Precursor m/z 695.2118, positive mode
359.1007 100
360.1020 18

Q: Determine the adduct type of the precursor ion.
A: [2M+Na]+
Q: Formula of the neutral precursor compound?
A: C14H19F3N2O2S
Q: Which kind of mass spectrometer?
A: Bruker timsTOF Pro 2
Q: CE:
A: 40 eV
Q: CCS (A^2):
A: 245.4
